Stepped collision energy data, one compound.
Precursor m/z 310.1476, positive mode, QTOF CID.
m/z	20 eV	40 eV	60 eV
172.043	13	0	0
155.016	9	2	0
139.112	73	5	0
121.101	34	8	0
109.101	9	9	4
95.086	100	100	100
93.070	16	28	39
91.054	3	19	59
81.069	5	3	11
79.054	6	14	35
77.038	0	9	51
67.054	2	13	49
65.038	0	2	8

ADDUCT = [M+H]+
FORMULA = C16H23NO3S
SMILES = Cc1cccc(S(=O)(=O)NC2CCCC23CCOCC3)c1
